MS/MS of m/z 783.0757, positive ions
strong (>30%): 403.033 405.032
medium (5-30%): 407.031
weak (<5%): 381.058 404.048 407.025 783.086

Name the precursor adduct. [2M+Na]+
Molecular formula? C16H14Cl2N4O3
Which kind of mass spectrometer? Bruker timsTOF Pro 2
Which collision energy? 20 eV
Collision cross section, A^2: 259.1
